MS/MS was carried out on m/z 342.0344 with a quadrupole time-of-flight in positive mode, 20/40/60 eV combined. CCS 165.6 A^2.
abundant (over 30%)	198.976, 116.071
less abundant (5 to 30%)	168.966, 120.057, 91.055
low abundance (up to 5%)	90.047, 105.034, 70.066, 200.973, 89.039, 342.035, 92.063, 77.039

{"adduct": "[M+H]+", "neutral_mass": "341.0263", "precursor_ion": "C14H17BrNO4+", "fragments": "198.976 C8H8BrO+; 168.966 C7H6Br+; 120.057 C8H8O+; 116.071 C5H10NO2+; 105.034 C7H5O+; 91.055 C7H7+; 90.047 C7H6+; 70.066 C4H8N+", "diagnostic_ions": "91.055 = benzyl/tropylium", "formula": "C14H16BrNO4", "rdbe": "7", "groups": "carboxylic acid; amide; methoxy; benzene ring; aryl bromide", "name": "2-[2-(2-bromo-5-methoxyphenyl)-N-cyclopropylacetamido]acetic acid", "smiles": "COc1ccc(Br)c(CC(=O)N(CC(=O)O)C2CC2)c1"}
